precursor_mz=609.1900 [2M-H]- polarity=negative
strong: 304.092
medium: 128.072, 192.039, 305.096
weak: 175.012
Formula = C12H14F3N3O3
Fragments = 192.039 C6H5F3N3O-, 128.072 C6H10NO2-
Groups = carboxylic acid; amide; pyrazole; trifluoromethyl
Smiles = O=C(Cn1ccc(C(F)(F)F)n1)NC1CCCC1C(=O)O
Name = rac-(1R,2S)-2-{2-[3-(trifluoromethyl)-1H-pyrazol-1-yl]acetamido}cyclopentane-1-carboxylic acid
Instrument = Bruker timsTOF Pro 2
Collision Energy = 20/40/60 eV combined
Ccs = 234.6
